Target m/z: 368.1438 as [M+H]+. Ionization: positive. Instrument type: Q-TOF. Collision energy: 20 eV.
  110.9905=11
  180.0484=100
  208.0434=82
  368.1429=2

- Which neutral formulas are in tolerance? C13H21N9S2 (+1.1 ppm), C20H21N3O2S (+2.9 ppm), C16H25Cl2F2N3 (-7.7 ppm), C25H21NS (-8.0 ppm), C18H20F3N3S (+9.6 ppm); 84 CHNOPSFCl formulas within 10 ppm
- Best-fit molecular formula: C20H21N3O2S
- Annotate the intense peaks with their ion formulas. 208.0434 C10H10NO2S+, 180.0484 C9H10NOS+, 110.9905 C5H3OS+
- Which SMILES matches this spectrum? O=C(NCCc1c[nH]c2ccccc12)C1CCCN1C(=O)c1cccs1
